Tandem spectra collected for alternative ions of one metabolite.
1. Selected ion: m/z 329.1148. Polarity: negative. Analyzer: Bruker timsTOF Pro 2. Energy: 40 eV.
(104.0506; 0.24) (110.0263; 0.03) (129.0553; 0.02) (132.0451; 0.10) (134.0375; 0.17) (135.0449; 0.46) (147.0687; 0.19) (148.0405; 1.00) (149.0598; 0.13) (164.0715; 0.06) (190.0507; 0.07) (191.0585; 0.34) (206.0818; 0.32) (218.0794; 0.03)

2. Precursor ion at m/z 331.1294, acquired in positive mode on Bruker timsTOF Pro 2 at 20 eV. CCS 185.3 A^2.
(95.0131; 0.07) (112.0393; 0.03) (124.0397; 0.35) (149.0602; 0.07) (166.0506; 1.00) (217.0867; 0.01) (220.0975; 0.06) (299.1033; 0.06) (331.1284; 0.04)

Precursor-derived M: 330.1221 from 329.1148 as [M-H]-; 330.1221 from 331.1294 as [M+H]+.
Formula	C17H18N2O5
Fragments	from the [M+H]+ precursor, 299.1033 C16H15N2O4+; 166.0506 C8H8NO3+; 149.0602 C9H9O2+; 124.0397 C6H6NO2+; 95.0131 C5H3O2+
Smiles	COC(=O)c1ccc(CNC(=O)CCNC(=O)c2ccco2)cc1
